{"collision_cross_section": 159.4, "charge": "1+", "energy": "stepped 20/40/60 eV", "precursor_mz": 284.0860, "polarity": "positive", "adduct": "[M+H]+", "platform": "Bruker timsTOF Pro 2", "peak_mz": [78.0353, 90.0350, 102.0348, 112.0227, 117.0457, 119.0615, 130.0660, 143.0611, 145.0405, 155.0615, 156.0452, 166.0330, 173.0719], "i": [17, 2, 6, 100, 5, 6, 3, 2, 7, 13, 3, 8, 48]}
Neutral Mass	283.0779
Formula	C15H13N3OS
Precursor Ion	C15H14N3OS+
Fragments	173.0719 C10H9N2O+, 166.0330 C8H8NOS+, 155.0615 C10H7N2+, 145.0405 C8H5N2O+, 119.0615 C7H7N2+, 112.0227 C5H6NS+, 102.0348 C7H4N+, 78.0353 C5H4N+
Smiles	N#Cc1ccccc1NC(=O)CCSc1ccccn1
